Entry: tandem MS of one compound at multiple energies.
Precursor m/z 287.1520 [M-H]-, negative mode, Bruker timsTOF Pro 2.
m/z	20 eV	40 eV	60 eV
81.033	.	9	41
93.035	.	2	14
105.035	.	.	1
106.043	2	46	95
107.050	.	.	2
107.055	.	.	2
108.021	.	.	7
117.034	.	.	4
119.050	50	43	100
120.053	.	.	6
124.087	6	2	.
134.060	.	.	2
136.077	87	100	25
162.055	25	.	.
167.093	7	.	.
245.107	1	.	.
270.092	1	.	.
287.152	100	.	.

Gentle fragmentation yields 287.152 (C15H19N4O2-) as the main ion, while stronger fragmentation makes 119.050 (C8H7O-) the main ion.
{"fragments": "162.055 C9H8NO2-; 136.077 C8H10NO-; 119.050 C8H7O-; 106.043 C5H4N3-; 93.035 C6H5O-", "formula": "C15H20N4O2", "smiles": "CC(C)n1cc(NC(=O)NCCc2ccc(O)cc2)cn1"}
